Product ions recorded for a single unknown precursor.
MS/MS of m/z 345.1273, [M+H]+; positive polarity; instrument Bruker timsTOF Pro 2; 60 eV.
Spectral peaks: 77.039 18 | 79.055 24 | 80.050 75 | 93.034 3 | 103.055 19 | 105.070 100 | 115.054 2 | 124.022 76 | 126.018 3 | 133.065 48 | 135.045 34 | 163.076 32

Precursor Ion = C18H21N2O3S+
Fragments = 163.076 C10H11O2+; 133.065 C9H9O+; 124.022 C6H6NS+; 105.070 C8H9+; 80.050 C5H6N+
Diagnostic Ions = 77.039 = phenyl
Formula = C18H20N2O3S
Rdbe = 10
Smiles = CC(C)(NC(=O)CSCc1ccncc1)c1ccc2c(c1)OCO2
